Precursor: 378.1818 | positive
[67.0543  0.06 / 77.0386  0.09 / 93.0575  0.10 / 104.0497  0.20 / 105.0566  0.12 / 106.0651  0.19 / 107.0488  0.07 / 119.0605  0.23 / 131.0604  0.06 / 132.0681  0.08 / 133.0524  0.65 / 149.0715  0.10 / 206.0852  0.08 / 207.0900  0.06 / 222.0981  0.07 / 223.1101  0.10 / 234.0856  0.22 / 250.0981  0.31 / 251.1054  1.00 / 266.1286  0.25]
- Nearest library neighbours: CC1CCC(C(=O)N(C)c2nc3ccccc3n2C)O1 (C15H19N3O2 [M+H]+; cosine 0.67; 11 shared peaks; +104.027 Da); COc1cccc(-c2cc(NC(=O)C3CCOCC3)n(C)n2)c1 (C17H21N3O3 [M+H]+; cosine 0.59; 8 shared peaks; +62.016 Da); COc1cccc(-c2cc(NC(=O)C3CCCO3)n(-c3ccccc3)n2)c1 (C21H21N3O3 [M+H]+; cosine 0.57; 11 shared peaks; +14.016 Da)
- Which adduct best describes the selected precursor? [M+H]+
- Identify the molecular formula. C22H23N3O3
- Molecular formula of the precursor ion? C22H24N3O3+
- Deduced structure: COc1ccccc1-c1cc(NC(=O)C2CCOCC2)n(-c2ccccc2)n1
- Instrument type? Bruker timsTOF Pro 2
- Which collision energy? 60 eV
- Collision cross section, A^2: 195.7
